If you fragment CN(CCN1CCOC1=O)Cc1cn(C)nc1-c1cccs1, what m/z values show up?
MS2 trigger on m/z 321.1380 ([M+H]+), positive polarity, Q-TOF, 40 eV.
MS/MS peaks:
110.006:3 117.058:3 121.011:2 133.077:5[C8H9N2+] 136.022:15 144.069:4 148.022:3[C8H6NS+] 149.030:3 150.037:7 160.022:3[C9H6NS+] 162.025:2[C8H6N2S+] 177.049:100[C9H9N2S+]
